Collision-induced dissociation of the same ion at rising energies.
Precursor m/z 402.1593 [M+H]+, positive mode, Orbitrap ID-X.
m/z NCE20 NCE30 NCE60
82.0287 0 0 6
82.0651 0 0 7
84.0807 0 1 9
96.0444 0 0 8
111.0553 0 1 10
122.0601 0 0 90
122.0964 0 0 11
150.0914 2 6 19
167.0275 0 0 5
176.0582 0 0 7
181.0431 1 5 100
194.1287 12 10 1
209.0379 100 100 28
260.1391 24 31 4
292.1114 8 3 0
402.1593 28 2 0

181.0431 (C8H9N2OS+) becomes the base peak at high energy, while 209.0379 (C9H9N2O2S+) holds that role at low energy.
{"fragments": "260.1391 C14H18N3O2+; 209.0379 C9H9N2O2S+; 194.1287 C10H16N3O+; 181.0431 C8H9N2OS+; 150.0914 C9H12NO+; 122.0964 C8H12N+; 122.0601 C7H8NO+", "formula": "C19H23N5O3S", "smiles": "Cc1ccc(OCC2CCN(C(=O)CC3CSc4ncc(C)c(=O)n43)C2)nn1"}
